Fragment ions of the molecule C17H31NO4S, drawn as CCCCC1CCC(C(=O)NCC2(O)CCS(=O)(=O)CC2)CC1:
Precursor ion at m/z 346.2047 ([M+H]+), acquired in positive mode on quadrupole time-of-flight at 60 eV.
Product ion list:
> 30 %: 83.087 [C6H11+] | 5–30 %: 79.055 [C6H7+],81.071 [C6H9+],97.102 [C7H13+],162.059 [C6H12NO2S+] | ≤ 5 %: 77.039 [C6H5+],82.066 [C5H8N+],145.032 [C6H9O2S+]
Ion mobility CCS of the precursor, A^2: 192.9
